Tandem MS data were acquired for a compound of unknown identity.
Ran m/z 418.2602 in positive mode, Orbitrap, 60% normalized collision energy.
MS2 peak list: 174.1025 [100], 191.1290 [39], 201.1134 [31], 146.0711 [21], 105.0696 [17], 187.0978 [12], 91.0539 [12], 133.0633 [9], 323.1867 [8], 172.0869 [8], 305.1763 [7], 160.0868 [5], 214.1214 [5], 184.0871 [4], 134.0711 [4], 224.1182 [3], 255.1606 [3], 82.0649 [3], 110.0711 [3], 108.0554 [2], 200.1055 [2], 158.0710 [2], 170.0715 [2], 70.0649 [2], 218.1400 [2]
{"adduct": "[M+H]+", "formula": "C25H31N5O", "class": "Piperidines", "smiles": "O=C(CCc1ccccc1)N1CCCC2(C1)Nc1cccnc1N=C2NC1CCCC1"}
